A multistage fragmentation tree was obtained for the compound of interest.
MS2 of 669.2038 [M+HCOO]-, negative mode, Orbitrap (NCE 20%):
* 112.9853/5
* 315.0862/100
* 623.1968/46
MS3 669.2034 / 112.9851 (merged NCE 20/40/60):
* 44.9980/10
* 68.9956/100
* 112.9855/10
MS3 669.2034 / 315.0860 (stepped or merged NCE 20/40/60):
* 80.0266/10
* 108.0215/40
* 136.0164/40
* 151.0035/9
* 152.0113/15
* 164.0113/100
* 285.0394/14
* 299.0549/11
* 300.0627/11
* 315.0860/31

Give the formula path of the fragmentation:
C30H37O17-, minus C13H22O11 gives C17H15O6-
- Deduce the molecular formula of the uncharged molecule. C29H36O15
- Putative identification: Hesperidin methylchalcone
- Connectivity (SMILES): O=C(C=Cc1ccc(OC)c(O)c1)c1c(O)cc(OC2OC(COC3OC(C)C(O)C(O)C3O)C(O)C(O)C2O)cc1OC
